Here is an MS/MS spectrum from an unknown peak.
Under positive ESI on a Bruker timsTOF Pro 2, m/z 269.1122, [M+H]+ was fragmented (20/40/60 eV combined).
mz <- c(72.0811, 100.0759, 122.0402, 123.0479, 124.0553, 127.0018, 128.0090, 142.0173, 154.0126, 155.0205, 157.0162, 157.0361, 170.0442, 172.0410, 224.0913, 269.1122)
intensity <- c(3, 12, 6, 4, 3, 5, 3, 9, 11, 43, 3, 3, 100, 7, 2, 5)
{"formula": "C13H17FN2OS", "smiles": "CSc1ccc(NCC(=O)NCC2CC2)cc1F"}
